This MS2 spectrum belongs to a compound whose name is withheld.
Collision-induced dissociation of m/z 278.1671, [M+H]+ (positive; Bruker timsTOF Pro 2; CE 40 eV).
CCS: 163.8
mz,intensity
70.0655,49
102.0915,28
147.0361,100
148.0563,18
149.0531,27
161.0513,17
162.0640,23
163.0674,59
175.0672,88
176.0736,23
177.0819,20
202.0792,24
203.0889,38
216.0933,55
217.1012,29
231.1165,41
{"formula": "C15H20FN3O", "smiles": "COCCN1CCN(c2cccc(F)c2C#N)CC1C", "name": "2-fluoro-6-[4-(2-methoxyethyl)-3-methylpiperazin-1-yl]benzonitrile"}
